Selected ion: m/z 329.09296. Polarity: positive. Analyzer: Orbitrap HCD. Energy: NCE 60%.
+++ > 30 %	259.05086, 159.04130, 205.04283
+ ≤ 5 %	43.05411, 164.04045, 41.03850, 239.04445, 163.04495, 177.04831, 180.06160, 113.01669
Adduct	[M+H]+
Neutral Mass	328.0857
Precursor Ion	C15H16F3N2OS+
Fragments	259.05086 C11H10F3N2S+, 164.04045 C8H8N2S+, 159.04130 C8H6F3+, 43.05411 C3H7+, 41.03850 C3H5+
Formula	C15H15F3N2OS
Rdbe	8
Groups	amide, benzene ring, thiazole, trifluoromethyl
Smiles	CC(C)C(=O)Nc1ncc(Cc2cccc(C(F)(F)F)c2)s1
